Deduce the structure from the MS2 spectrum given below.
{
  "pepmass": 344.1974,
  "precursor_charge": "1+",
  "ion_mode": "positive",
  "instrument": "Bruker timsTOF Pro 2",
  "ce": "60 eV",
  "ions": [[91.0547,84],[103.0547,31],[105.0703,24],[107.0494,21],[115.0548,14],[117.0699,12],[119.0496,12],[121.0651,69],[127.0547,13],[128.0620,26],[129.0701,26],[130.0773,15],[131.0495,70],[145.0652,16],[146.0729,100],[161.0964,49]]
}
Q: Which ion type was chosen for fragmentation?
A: [M+H]+
Q: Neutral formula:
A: C19H25N3O3
Q: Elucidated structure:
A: c1c(OC)ccc2c1CC(NCC1CCC(c3nc(C)no3)O1)CC2
